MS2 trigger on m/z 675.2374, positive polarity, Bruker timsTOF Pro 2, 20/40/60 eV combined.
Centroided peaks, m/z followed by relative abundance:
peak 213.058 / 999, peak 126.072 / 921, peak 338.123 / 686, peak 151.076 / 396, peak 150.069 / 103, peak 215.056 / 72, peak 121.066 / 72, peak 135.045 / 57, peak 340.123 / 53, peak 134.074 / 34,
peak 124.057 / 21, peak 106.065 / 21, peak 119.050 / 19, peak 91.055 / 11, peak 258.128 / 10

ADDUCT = [2M+H]+
NEUTRAL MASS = 337.1148
FORMULA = C17H20FNO3S
RDBE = 8
SMILES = COc1cc(C(C)Nc2ccc(C)cc2F)ccc1S(C)(=O)=O
